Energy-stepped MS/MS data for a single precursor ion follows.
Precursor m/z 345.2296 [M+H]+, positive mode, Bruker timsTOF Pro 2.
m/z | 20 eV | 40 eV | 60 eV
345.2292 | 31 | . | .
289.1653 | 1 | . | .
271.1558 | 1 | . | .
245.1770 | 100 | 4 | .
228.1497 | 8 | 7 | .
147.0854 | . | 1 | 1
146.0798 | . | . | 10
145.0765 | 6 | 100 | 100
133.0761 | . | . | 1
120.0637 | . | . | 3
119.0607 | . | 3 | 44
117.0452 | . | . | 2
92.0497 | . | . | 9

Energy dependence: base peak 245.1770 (C14H21N4+) at low CE -> 145.0765 (C9H9N2+) at high CE.
{"fragments": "245.1770 C14H21N4+, 145.0765 C9H9N2+, 119.0607 C7H7N2+", "formula": "C19H28N4O2", "smiles": "Cc1ccc2nc(CN3CCC(NC(=O)OC(C)(C)C)CC3)cn2c1", "name": "tert-butyl N-[1-({6-methylimidazo[1,2-a]pyridin-2-yl}methyl)piperidin-4-yl]carbamate"}
